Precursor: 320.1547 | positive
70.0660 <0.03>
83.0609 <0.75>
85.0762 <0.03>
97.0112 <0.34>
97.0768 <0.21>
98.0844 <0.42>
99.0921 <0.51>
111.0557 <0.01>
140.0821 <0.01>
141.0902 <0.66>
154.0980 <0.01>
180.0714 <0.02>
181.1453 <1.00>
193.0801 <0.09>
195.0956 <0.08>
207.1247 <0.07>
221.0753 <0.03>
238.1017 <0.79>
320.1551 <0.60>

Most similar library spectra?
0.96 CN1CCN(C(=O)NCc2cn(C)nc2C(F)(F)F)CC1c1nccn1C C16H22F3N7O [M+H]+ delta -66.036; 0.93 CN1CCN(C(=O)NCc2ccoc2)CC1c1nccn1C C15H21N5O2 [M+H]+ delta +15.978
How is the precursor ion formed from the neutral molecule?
[M+H]+
Formula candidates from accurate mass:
C15H21N5OS (+2.3 ppm), C20H18FN3 (-3.3 ppm), C13H23FN3O3P (+4.1 ppm), C16H22N3O2P (+7.7 ppm), C7H20ClF2N9O (+8.4 ppm); 32 CHNOPSFCl formulas within 10 ppm
Composition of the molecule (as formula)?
C15H21N5OS
IHD?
8
Does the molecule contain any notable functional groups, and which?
tertiary amine; urea; piperazine; thiophene; imidazole
Best-matching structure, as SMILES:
CN1CCN(C(=O)NCc2ccsc2)CC1c1nccn1C
Instrument:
Bruker timsTOF Pro 2
Which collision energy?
stepped 20/40/60 eV
Collision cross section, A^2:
171.5
